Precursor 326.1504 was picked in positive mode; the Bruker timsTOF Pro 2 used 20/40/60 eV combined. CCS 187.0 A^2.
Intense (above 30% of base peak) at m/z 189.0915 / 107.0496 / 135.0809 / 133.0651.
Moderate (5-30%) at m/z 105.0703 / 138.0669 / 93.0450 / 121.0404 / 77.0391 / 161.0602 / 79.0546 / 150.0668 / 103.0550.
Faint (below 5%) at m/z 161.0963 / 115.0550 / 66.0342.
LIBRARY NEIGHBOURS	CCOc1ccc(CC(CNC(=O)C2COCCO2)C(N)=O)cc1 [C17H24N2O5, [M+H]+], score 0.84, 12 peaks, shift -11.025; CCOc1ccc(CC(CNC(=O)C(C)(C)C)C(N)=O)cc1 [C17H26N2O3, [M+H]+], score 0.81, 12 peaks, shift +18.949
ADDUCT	[M+H-NH3]+
NEUTRAL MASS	342.1692
FORMULA	C18H22N4O3
FRAGMENTS	189.0915 C12H13O2+, 135.0809 C9H11O+, 107.0496 C7H7O+
SMILES	CCOc1ccc(CC(CNC(=O)c2cnc(C)cn2)C(N)=O)cc1
